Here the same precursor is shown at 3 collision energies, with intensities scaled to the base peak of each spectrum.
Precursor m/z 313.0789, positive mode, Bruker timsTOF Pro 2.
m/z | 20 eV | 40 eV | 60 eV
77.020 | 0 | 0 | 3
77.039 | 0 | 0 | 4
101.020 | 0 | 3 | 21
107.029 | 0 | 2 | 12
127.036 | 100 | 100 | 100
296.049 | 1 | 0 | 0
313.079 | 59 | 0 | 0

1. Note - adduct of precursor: [M+H]+
2. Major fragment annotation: 127.036 C7H5F2+; 107.029 C7H4F+
3. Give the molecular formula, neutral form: C17H10F2N2O2
4. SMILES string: Fc1cc(Cn2cnc3c(oc4ccccc43)c2=O)ccc1F
